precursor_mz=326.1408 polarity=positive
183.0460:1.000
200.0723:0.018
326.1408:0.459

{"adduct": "[M+H]+", "formula": "C16H20FNO5", "fragments": "183.0460 C9H8FO3+", "smiles": "COc1ccc(F)c(C(=O)NC2CCC(C(=O)O)CC2)c1OC", "instrument": "Bruker timsTOF Pro 2", "collision_energy": "20 eV", "ccs": "174.3"}
